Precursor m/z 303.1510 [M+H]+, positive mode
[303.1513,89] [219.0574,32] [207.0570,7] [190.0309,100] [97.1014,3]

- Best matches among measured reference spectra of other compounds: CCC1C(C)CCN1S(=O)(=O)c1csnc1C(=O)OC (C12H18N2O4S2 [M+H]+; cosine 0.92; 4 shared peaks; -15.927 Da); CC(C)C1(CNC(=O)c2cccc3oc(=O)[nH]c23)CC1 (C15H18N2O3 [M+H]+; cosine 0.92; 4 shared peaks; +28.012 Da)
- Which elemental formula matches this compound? C17H19FN2O2
- Label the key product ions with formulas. 219.0574 C11H8FN2O2+; 207.0570 C10H8FN2O2+; 190.0309 C10H5FNO2+; 97.1014 C7H13+
- Annotation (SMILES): CC1CN(C(=O)c2ncoc2-c2ccccc2F)C(C)C1C
- Which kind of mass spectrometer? Bruker timsTOF Pro 2
- Energy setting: 20 eV
- CCS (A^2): 161.8
